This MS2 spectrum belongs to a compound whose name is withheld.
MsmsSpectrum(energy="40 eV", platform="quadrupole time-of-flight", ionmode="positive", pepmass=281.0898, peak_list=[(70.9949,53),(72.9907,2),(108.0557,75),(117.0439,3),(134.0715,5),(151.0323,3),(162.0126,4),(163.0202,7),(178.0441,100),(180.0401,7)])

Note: [M+H]+ assumed; M = 281.0898 - 1.0073 = 280.0825 Da.
Formula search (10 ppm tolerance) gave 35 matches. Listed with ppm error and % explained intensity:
C12H16N4S2 +3.2 ppm, 96%
C9H14F2N4O2S +7.0 ppm, 96%
C7H16F3N2O4P +9.1 ppm, 96%
Parsimony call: C12H16N4S2 (+3.2 ppm, RDBE 7) beats C9H14F2N4O2S, which covers the fragments equally but needs more heteroatom kinds.
So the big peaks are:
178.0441 C8H8N3S+, loss of C4H9NS
163.0202 C7H5N3S+, loss of C5H12NS
162.0126 C7H4N3S+, loss of C5H13NS
70.9949 C3H3S+, loss of C9H14N4S
Structural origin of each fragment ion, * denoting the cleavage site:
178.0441 *Cc1csc(-c2cnn(C)c2)n1
163.0202 *c1csc(-c2cnn(C)c2)n1
162.0126 *c1csc(-c2cnn(C)c2)n1
Assigned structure Cn1cc(-c2nc(CN3CCSCC3)cs2)cn1; molecular formula C12H16N4S2.
